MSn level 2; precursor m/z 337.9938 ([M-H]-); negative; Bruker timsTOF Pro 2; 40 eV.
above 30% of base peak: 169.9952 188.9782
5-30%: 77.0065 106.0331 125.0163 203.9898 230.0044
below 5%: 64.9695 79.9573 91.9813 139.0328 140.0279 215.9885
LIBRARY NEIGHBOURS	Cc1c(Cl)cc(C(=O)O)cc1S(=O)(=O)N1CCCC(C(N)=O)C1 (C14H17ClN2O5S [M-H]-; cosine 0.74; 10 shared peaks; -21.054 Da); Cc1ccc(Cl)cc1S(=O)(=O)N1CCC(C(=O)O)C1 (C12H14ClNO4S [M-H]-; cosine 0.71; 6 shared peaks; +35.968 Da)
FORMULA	C11H14ClNO5S2
FRAGMENTS	188.9782 C7H6ClO2S-; 169.9952 C3H8NO3S2-; 125.0163 C7H6Cl-; 106.0331 C3H8NOS-; 77.0065 C2H5OS-
GROUPS	carboxylic acid; sulfonamide; benzene ring; aryl chloride
SMILES	O=S(=O)(NCC[S+](C)[O-])c1cc(Cl)cc(C(=O)O)c1C
